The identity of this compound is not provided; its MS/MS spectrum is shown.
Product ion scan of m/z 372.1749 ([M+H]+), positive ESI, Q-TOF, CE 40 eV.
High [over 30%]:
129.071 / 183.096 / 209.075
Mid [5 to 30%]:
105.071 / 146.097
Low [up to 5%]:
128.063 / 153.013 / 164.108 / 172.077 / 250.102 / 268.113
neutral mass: 371.1667
precursor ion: C20H26N3O2S+
fragments: 209.075 C10H13N2OS+, 183.096 C9H15N2S+, 129.071 C10H9+
formula: C20H25N3O2S
rdbe: 10
groups: alcohol; urea; benzene ring; pyrrolidine; thiazole
smiles: CC1(C)CCc2nc(NC(=O)N3CC(O)CC3c3ccccc3)sc2C1
